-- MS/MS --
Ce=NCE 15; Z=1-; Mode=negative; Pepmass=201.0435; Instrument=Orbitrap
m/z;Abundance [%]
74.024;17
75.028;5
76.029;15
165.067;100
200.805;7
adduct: [M+Cl]-
candidate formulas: C8H10N2O2 (-0.8 ppm)
formula: C8H10N2O2
precursor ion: C8H10ClN2O2-
fragments: 165.067 C8H9N2O2-
rdbe: 5
groups: carboxylic acid; imidazole
smiles: O=C(O)C1CCn2cncc2C1
